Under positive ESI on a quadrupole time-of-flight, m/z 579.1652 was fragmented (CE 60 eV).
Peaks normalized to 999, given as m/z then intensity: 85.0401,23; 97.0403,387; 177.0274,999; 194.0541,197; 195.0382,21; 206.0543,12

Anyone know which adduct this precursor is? [2M+H]+. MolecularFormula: C10H10F3N5O2. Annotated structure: O=C(NCc1c[nH]c(=O)[nH]1)c1ccn(CC(F)(F)F)n1.
